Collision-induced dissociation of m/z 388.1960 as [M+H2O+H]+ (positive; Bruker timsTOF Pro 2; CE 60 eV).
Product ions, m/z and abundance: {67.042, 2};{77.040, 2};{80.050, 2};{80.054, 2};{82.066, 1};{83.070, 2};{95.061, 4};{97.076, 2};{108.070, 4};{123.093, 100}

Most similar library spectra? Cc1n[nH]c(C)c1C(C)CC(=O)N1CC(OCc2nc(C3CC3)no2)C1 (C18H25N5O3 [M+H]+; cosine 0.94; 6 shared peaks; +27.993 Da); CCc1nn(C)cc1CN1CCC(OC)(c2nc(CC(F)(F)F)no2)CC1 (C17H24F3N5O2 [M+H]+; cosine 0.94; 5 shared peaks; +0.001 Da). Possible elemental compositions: C19H31NO2S2 (-4.0 ppm), C11H24F5N5O3 (-4.8 ppm), C19H23N5O3 (-5.2 ppm), C13H29Cl2N7O (-7.9 ppm); 51 CHNOPSFCl formulas within 10 ppm. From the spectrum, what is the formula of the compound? C19H23N5O3. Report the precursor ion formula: C19H26N5O4+. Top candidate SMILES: Cn1cc(C2C(CNc3nc4ccccc4o3)CC(=O)N2CCOC)cn1.
